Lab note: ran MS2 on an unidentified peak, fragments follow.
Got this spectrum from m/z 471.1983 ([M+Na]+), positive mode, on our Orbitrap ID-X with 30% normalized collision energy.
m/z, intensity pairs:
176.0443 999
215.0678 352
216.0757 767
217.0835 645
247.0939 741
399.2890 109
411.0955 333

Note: [M+Na]+ assumed; M = 471.1983 - 22.9892 = 448.2091 Da.
There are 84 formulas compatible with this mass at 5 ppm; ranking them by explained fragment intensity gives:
C19H33ClN4O6 +0.5 ppm, 89%
C24H32O8 -1.4 ppm, 89%
C21H24N10O2 +1.6 ppm, 89%
Rather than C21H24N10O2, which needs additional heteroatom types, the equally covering C24H32O8 is selected (-1.4 ppm, RDBE 9).
Main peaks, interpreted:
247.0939 C12H16NaO4+, loss of C12H16O4
217.0835 C11H14NaO3+, loss of C13H18O5
216.0757 C11H13NaO3+, loss of C13H19O5
215.0678 C11H12NaO3+, loss of C13H20O5
176.0443 C8H9NaO3+, loss of C16H23O5
The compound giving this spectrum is Asatone, C24H32O8, SMILES C=CCC1=CC2(OC)C(=O)C(OC)(OC)C1C1C(OC)(OC)C(=O)C(OC)=CC12CC=C.
